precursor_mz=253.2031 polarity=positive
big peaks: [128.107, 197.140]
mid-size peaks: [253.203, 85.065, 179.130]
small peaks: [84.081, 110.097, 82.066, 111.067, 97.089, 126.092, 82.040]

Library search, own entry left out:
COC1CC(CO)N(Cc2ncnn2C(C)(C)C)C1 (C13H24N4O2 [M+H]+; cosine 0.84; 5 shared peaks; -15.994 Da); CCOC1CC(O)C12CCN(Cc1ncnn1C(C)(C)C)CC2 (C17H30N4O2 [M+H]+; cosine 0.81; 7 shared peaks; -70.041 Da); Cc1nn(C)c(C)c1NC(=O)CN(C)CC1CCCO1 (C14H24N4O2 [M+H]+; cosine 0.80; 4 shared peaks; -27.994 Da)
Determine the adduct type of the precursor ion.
[M+H]+
What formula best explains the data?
C13H24N4O
List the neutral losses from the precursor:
C4H8 (butene) to 197.140
Write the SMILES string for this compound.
CC(O)C1CCN(Cc2ncnn2C(C)(C)C)C1
Instrument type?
Bruker timsTOF Pro 2
CE:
20/40/60 eV combined
CCS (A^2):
162.1
